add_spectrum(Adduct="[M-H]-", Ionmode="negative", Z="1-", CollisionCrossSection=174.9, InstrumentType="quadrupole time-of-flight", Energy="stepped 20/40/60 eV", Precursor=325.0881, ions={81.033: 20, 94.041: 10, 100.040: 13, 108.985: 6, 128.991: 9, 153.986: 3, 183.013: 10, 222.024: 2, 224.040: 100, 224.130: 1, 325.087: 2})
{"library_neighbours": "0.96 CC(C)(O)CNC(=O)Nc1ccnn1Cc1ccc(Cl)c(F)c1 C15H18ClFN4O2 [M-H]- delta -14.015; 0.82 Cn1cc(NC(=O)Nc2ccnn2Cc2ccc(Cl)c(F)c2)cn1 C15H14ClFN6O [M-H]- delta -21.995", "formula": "C14H16ClFN4O2", "precursor_ion": "C14H15ClFN4O2-", "fragments": "224.040 C10H8ClFN3-, 128.991 C6H3ClF-, 108.985 C6H2Cl-, 100.040 C4H6NO2-, 94.041 C4H4N3-", "rdbe": "8", "groups": "alcohol; urea; benzene ring; pyrazole; aryl fluoride; aryl chloride", "smiles": "N(C(=O)NC(C)CO)c1ccnn1Cc1ccc(Cl)c(F)c1"}
